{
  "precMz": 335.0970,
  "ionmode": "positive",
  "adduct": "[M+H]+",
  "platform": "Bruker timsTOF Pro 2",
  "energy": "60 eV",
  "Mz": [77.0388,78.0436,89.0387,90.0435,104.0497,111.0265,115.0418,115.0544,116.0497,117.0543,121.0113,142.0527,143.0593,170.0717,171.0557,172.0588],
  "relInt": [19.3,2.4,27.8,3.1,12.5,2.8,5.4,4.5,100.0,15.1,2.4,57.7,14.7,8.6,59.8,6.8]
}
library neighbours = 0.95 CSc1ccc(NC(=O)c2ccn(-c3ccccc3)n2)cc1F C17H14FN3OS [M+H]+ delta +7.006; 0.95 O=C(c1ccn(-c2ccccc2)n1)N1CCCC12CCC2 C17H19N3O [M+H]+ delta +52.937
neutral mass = 334.0888
formula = C18H14N4OS
fragments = 171.0557 C10H7N2O+, 142.0527 C9H6N2+, 77.0388 C6H5+
groups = amide, nitrile, benzene ring, thiophene, pyrazole
smiles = C(=O)(Nc1sc2c(c1C#N)CCC2)c1ccn(-c2ccccc2)n1
name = N-{3-cyano-4H,5H,6H-cyclopenta[b]thiophen-2-yl}-1-phenyl-1H-pyrazole-3-carboxamide
